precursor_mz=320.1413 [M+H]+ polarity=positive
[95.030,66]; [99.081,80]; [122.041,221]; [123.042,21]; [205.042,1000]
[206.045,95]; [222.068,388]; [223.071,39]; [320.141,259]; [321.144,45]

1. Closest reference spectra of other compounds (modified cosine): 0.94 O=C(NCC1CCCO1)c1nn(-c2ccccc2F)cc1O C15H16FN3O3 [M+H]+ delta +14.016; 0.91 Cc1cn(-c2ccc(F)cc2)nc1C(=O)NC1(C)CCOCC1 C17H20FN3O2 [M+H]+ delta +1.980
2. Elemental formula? C16H18FN3O3
3. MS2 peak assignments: 222.068 C10H9FN3O2+; 205.042 C10H6FN2O2+; 99.081 C6H11O+
4. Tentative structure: CC1(CNC(=O)c2nn(-c3ccccc3F)cc2O)CCCO1
5. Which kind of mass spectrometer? Bruker timsTOF Pro 2
6. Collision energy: stepped 20/40/60 eV
